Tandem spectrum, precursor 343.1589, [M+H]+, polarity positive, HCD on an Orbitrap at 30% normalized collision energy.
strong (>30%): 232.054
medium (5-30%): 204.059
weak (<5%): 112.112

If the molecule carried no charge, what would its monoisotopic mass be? 342.1514. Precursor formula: C18H23N4OS+. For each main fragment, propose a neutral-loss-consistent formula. 232.054 C11H10N3OS+; 204.059 C10H10N3S+. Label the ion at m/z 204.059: C10H10N3S+. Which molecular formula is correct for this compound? C18H22N4OS. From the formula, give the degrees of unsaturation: 10. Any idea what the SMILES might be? Cc1ccc(-n2cnnc2SCC(=O)N2CCC(C3CC3)C2)cc1.
